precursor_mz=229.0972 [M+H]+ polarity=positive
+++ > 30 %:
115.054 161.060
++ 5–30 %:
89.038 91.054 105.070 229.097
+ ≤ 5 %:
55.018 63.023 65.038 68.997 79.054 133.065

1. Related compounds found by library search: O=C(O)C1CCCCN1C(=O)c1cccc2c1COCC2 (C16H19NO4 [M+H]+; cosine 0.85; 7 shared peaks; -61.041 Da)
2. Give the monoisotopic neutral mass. 228.0899
3. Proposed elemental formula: C13H12N2O2
4. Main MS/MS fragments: 161.060 C10H9O2+; 115.054 C9H7+; 91.054 C7H7+
5. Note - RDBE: 9
6. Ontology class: Cinnamic acids
7. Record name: ozagrel
8. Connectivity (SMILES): O=C(O)C=Cc1ccc(Cn2ccnc2)cc1
9. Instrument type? Orbitrap ID-X, MSn scans merged into one pseudo-MS2
10. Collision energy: merged NCE 20/30/40/60
